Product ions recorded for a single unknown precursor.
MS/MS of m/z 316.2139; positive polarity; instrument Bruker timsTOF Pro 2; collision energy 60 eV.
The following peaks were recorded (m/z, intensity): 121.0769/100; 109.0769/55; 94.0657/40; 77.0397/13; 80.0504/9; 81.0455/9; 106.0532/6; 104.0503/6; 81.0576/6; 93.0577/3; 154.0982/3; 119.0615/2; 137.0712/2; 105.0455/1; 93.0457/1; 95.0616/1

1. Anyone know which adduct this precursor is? [M+H]+
2. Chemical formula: C17H25N5O
3. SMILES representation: Cc1n[nH]c(C)c1CC(=O)NC1CCCc2cnn(C(C)C)c21
